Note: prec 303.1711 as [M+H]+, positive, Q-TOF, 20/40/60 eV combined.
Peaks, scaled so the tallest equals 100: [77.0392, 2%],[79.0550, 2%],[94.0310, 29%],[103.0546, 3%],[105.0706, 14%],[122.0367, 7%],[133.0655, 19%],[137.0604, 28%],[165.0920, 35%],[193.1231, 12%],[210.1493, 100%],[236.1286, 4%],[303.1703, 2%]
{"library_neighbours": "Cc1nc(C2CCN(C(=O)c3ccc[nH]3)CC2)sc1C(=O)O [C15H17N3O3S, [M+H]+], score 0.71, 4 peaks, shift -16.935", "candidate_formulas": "C12H25F3N2OS (-0.5 ppm), C17H22N2O3 (+2.6 ppm), C15H19FN6 (-5.6 ppm); 21 CHNOPSFCl formulas within 10 ppm", "formula": "C17H22N2O3", "smiles": "C(CCNC(=O)c1ccc[nH]1)c1ccc(OC)c(OCC)c1"}
